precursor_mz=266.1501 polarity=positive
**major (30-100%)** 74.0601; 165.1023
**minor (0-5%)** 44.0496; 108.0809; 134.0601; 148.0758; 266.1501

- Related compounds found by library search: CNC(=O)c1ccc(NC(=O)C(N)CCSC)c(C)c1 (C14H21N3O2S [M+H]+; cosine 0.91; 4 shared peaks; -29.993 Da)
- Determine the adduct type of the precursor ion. [M+H]+
- State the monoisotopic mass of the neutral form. 265.1426
- What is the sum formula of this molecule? C13H19N3O3
- Peak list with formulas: 165.1023 C9H13N2O+, 134.0601 C8H8NO+, 74.0601 C3H8NO+
- Unsaturation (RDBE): 6
- In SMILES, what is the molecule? CNC(=O)c1ccc(NC(=O)C(N)COC)c(C)c1
- Which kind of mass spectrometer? Orbitrap ID-X
- CE: 20% (normalized)
